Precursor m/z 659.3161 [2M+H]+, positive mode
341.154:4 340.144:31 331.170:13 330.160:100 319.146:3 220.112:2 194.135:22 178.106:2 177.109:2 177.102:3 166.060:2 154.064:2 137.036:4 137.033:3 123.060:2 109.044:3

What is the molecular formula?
C18H20FN3O2
What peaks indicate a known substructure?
109.044 = fluorobenzyl
Predicted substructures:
amide, benzene ring, pyrrolidine, aryl fluoride
What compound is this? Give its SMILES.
N1(C(=O)c2cc(C(N)=O)c[nH]2)CCCC1(C)Cc1cccc(F)c1
Instrument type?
Bruker timsTOF Pro 2
CE:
stepped 20/40/60 eV
CCS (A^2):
246.1
